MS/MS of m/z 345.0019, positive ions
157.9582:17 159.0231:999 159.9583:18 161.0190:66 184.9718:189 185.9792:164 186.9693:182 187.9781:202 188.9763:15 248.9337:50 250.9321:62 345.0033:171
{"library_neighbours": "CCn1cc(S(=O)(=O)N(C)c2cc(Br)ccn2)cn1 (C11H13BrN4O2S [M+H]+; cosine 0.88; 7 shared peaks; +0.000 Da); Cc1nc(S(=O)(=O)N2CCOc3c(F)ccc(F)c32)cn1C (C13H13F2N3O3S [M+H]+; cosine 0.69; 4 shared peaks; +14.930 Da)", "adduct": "[M+H]+", "formula": "C11H13BrN4O2S", "fragments": "248.9337 C6H6BrN2O2S+, 185.9792 C6H7BrN2+, 184.9718 C6H6BrN2+, 159.0231 C5H7N2O2S+", "smiles": "CCn1cc(S(=O)(=O)N(C)c2ncccc2Br)cn1", "instrument": "Bruker timsTOF Pro 2", "collision_energy": "20 eV", "ccs": "162.0"}
